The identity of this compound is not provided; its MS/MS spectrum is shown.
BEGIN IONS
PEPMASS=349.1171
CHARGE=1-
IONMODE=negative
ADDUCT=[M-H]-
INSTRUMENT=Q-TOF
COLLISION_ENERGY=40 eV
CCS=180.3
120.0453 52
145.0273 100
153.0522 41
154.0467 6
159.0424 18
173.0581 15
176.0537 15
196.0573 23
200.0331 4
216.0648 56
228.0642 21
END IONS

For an [M-H]- ion, the uncharged species has mass 349.1171 + 1.0073 = 350.1244 Da.
At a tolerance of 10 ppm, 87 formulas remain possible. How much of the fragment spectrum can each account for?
C18H17F3N2O2 +0.5 ppm, 100%
C11H17F3N8S -1.5 ppm, 100%
C13H15FN8O3 -2.1 ppm, 100%
C16H22N4OS2 +2.5 ppm, 100%
On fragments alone C18H17F3N2O2 and C11H17F3N8S are a draw. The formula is C18H17F3N2O2 (+0.5 ppm, RDBE 10).
Top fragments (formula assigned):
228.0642 C11H9F3NO-, loss of C7H7NO
216.0648 C10H9F3NO-, loss of C8H7NO
159.0424 C8H6F3-, loss of C10H10N2O2
145.0273 C7H4F3-, loss of C11H12N2O2
120.0453 C7H6NO-, loss of C11H10F3NO
Fragment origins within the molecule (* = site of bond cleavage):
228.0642 *CCC(=O)NCc1cccc(C(F)(F)F)c1
216.0648 *CC(=O)NCc1cccc(C(F)(F)F)c1
159.0424 *Cc1cccc(C(F)(F)F)c1
145.0273 *c1cccc(C(F)(F)F)c1
The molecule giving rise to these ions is O=C(CCNC(=O)c1ccccc1)NCc1cccc(C(F)(F)F)c1 (C18H17F3N2O2).
